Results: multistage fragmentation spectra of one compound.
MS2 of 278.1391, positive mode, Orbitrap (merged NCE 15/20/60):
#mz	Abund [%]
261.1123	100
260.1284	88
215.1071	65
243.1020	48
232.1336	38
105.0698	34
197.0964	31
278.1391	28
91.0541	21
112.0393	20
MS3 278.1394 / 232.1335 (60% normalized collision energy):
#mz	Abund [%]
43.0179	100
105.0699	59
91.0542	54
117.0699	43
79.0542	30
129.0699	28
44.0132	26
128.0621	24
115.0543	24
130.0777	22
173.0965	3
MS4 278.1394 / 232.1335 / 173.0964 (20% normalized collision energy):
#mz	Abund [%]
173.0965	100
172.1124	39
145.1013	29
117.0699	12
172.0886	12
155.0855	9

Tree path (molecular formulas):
C15H20NO4+, minus CH2O2 gives C14H18NO2+, minus C2H5NO gives C12H13O+
1. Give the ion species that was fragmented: [M+H]+
2. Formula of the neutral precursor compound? C15H19NO4
3. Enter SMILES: C1CC2CC3C1(C)OC(=O)C23CC(=O)C=C(C)C(N)=O
4. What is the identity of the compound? Pinthunamide
